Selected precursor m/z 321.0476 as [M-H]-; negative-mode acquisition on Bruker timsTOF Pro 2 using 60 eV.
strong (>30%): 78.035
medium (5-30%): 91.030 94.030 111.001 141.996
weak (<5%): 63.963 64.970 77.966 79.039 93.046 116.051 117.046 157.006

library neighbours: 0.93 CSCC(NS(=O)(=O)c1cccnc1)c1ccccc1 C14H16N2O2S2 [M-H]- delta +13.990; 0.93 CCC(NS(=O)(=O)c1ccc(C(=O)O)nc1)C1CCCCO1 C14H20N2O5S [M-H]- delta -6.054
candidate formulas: C15H15ClN2O2S (+1.9 ppm), C9H19FO7S2 (-2.3 ppm), C13H6N8O3 (-4.4 ppm); 96 CHNOPSFCl formulas within 10 ppm
formula: C15H15ClN2O2S
precursor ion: C15H14ClN2O2S-
fragments: 141.996 C5H4NO2S-; 111.001 C6H4Cl-; 78.035 C5H4N-
smiles: O=S(=O)(NC(c1ccc(Cl)cc1)C1CC1)c1cccnc1
